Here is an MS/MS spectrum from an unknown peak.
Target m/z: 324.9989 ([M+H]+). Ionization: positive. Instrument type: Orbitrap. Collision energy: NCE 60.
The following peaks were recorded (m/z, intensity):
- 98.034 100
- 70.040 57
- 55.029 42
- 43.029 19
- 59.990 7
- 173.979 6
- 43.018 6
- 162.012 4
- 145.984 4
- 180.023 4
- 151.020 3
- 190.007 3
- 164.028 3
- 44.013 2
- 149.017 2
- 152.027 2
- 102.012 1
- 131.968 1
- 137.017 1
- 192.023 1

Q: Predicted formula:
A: C10H8N6OS3
Q: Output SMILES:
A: Nc1nnc(SCC(=O)Nc2cccc3nsnc23)s1
Q: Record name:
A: 2-[(5-amino-1,3,4-thiadiazol-2-yl)sulfanyl]-N-(2,1,3-benzothiadiazol-4-yl)acetamide
